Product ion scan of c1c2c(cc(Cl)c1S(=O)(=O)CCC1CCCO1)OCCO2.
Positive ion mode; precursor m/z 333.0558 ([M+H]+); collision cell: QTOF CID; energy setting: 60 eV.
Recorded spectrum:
77.040 (314, C6H5+), 79.055 (869, C6H7+), 81.071 (693, C6H9+), 113.988 (601, C5H3ClO+), 140.975 (361, C6H2ClO2+), 190.957 (999, C6H4ClO3S+), 201.949 (689, C7H3ClO3S+), 216.973 (994, C8H6ClO3S+)
CCS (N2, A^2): 168.1
